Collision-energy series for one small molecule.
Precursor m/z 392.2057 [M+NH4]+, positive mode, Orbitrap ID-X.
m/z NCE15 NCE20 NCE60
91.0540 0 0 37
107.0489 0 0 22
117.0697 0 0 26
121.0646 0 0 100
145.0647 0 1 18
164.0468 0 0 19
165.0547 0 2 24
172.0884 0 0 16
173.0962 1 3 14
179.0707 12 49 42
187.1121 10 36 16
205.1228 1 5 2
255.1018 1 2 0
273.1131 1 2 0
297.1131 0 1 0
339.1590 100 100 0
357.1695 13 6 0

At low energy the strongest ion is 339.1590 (C21H23O4+), but at high energy 121.0646 (C8H9O+) outgrows it.
Annotate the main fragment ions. 357.1695 C21H25O5+; 339.1590 C21H23O4+; 187.1121 C13H15O+; 179.0707 C10H11O3+; 173.0962 C12H13O+; 172.0884 C12H12O+; 165.0547 C9H9O3+; 164.0468 C9H8O3+. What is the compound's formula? C21H26O6. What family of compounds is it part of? Phenylpropanoids and polyketides > Stilbenes. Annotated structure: COc1cc(CCc2ccc(OCC(O)C(C)(C)O)cc2)cc2c1OCO2. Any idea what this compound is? 1-[4-[2-(7-methoxy-1,3-benzodioxol-5-yl)ethyl]phenoxy]-3-methylbutane-2,3-diol.
